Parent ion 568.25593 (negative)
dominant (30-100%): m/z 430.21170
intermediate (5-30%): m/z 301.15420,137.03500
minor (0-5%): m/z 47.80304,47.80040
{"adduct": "[M-H]-", "formula": "C32H35N5O5", "smiles": "COc1ccc(C2(CNC(=O)C(Cc3c[nH]c4ccccc34)NC(=O)Nc3ccc([N+](=O)[O-])cc3)CCCCC2)cc1", "name": "ML-18", "instrument": "Orbitrap ID-X", "collision_energy": "NCE 15"}
